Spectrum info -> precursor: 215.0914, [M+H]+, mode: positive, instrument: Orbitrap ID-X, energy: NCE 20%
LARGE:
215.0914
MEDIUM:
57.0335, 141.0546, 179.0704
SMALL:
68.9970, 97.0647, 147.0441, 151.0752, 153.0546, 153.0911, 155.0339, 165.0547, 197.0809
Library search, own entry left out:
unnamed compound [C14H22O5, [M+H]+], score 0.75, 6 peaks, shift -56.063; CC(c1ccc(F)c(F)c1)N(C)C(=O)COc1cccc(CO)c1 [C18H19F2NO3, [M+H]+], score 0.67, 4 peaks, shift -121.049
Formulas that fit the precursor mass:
C10H14O5 (0.0 ppm), C8H16F2O2S (+1.0 ppm), C5H15ClN4O3 (+4.0 ppm); 5 CHNOPSFCl formulas within 5 ppm
Anyone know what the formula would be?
C10H14O5
Deduce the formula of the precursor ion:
C10H15O5+
Chemotaxonomic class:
Pyrans / Pyranones and derivatives
From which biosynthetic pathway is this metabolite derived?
Polyketides; Cyclic polyketides; 2-pyrone derivatives
Inferred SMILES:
CCC(O)c1oc(=O)cc(OC)c1CO
Known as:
(-)-annularin C
Which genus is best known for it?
Annulusmagnus
